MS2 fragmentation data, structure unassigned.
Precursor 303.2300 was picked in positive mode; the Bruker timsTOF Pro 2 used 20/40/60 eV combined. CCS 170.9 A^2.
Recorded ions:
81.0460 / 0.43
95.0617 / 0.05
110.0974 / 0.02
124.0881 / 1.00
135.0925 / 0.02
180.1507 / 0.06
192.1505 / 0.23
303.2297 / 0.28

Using [M+H]+, the arithmetic 303.2300 - 1.0073 gives 302.2227 Da for M.
8 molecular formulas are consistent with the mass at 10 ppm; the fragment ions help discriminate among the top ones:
C13H27FN6O -1.0 ppm, 86%
C16H26N6 +2.7 ppm, 100%
C20H30O2 -6.1 ppm, 71%
C15H30N2O4 +7.2 ppm, 60%
C13H30N6S -8.4 ppm, 86%
On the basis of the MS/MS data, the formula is C16H26N6 (+2.7 ppm; 7 rings and double bonds).
Fragments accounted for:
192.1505 C11H18N3+, loss of C5H9N3
180.1507 C10H18N3+, loss of C6H9N3
124.0881 C6H10N3+, loss of C10H17N3
95.0617 C5H7N2+, loss of C11H20N4
81.0460 C4H5N2+, loss of C12H22N4
Product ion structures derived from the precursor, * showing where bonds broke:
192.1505 *CC1CCCN(C)C1c1cnn(C)c1
180.1507 *C1CCCN(C)C1c1cnn(C)c1
124.0881 *CN(C)Cc1ncc[nH]1
95.0617 *C(*)c1cnn(C)c1
What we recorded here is [(1H-imidazol-2-yl)methyl](methyl){[(2R,3S)-1-methyl-2-(1-methyl-1H-pyrazol-4-yl)piperidin-3-yl]methyl}amine, with formula C16H26N6 and SMILES CN(Cc1ncc[nH]1)CC1CCCN(C)C1c1cnn(C)c1.
